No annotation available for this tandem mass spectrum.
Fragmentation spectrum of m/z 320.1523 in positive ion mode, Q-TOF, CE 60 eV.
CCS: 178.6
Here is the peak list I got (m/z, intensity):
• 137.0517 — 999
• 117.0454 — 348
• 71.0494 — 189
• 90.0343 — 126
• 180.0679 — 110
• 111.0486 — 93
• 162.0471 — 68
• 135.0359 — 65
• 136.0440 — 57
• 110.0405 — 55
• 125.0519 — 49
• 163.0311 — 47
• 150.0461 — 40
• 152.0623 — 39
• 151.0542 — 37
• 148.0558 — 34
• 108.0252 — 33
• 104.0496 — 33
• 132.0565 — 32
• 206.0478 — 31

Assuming [M+H]+, subtracting the adduct gives 320.1523 - 1.0073 = 319.1450 Da for the neutral.
Exam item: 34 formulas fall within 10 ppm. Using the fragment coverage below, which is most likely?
C16H22N3O2P +0.2 ppm, 91%
C15H18FN5O2 +1.8 ppm, 99%
C10H16F3N9 -9.6 ppm, 87%
The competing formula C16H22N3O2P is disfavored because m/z 111.0486, explained by C15H18FN5O2 as C6H6FN+, is not a subformula ion of it.
Consensus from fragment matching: C15H18FN5O2 (+1.8 ppm error, RDBE 9).
Observed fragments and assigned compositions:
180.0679 C7H7FN5+, loss of C8H12O2
148.0558 C9H7FN+, loss of C6H12N4O2
111.0486 C6H6FN+, loss of C9H13N4O2
110.0405 C6H5FN+, loss of C9H14N4O2
108.0252 C6H3FN+, loss of C9H16N4O2
90.0343 C6H4N+, loss of C9H15FN4O2
71.0494 C4H7O+, loss of C11H12FN5O
Assign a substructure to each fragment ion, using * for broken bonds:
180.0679 *Nc1ccc(-c2nnnn2*)c(F)c1
111.0486 *Nc1ccc(*)c(F)c1
110.0405 *Nc1ccc(*)c(F)c1
108.0252 *Nc1ccc(*)c(F)c1
Structure: CC(C)n1nnnc1-c1ccc(NC(=O)C2CCCO2)cc1F (C15H18FN5O2).
